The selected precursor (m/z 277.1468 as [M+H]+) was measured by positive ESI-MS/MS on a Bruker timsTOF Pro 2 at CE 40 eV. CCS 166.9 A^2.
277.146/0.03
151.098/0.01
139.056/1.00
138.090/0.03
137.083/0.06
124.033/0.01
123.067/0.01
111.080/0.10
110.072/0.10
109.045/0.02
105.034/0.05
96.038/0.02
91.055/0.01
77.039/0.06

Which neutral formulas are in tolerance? C13H24O4S (0.0 ppm), C16H21ClN2 (+0.7 ppm), C11H18F2N4O2 (-0.9 ppm), C14H17FN4O (+3.2 ppm), C9H17F5N4 (+7.9 ppm); 17 CHNOPSFCl formulas within 10 ppm. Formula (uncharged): C14H17FN4O. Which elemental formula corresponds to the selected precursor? C14H18FN4O+. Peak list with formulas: 139.056 C8H8FO+, 105.034 C7H5O+. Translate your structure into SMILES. COc1ccc(CN2CCn3c(C)nnc3C2)cc1F.
